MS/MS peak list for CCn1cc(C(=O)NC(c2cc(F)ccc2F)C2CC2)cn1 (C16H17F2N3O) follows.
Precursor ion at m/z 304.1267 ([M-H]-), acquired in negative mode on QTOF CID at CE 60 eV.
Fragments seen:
| m/z | rel. int. | ion |
|---|---|---|
| 133.0327 | 4 | C8H4FN- |
| 120.0583 | 3 |  |
| 113.0205 | 6 | C6H3F2- |
| 93.0148 | 100 | C6H2F- |
| 92.0264 | 3 |  |
Collision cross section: 175.4
